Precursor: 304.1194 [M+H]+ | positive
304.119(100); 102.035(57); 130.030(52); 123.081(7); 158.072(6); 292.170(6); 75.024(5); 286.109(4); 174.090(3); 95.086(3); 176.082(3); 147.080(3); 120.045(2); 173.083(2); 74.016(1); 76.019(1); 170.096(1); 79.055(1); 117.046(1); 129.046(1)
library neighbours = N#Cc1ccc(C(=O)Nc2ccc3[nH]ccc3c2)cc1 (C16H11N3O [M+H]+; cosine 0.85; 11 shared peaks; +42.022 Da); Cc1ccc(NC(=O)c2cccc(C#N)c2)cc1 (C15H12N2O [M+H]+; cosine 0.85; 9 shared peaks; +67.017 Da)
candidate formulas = C17H13N5O (+0.4 ppm), C9H14F5N5O (+0.9 ppm), C9H20ClF2N5S (+8.3 ppm); 35 CHNOPSFCl formulas within 10 ppm
formula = C17H13N5O
neutral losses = H2O (water) to 286.109
rdbe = 14
smiles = Cn1cnc(-c2cccc(NC(=O)c3cccc(C#N)c3)c2)n1
instrument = Bruker timsTOF Pro 2
collision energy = stepped 20/40/60 eV
ccs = 184.8
